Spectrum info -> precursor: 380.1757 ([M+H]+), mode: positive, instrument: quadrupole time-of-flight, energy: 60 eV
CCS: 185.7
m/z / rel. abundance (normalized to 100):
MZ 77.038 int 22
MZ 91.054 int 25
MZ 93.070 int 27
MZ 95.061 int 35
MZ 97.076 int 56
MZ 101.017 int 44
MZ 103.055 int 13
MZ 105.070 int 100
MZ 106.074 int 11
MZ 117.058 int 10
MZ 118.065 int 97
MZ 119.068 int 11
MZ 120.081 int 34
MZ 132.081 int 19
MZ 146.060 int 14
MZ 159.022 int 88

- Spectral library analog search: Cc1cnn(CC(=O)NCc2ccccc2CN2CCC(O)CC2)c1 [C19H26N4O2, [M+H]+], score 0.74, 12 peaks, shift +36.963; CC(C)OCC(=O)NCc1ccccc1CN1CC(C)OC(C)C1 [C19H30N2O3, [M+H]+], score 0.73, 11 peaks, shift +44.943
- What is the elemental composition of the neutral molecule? C17H25N5O3S
- Key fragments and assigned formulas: 159.022 C5H7N2O2S+; 118.065 C8H8N+; 105.070 C8H9+; 101.017 C3H5N2S+; 97.076 C5H9N2+
- Signature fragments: 91.054 = benzyl/tropylium, 77.038 = phenyl
- Name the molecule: 2-(1,2-dimethyl-1H-imidazole-4-sulfonamido)-N-({2-[(dimethylamino)methyl]phenyl}methyl)acetamide
- Which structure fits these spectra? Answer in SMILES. Cc1nc(S(=O)(=O)NCC(=O)NCc2ccccc2CN(C)C)cn1C
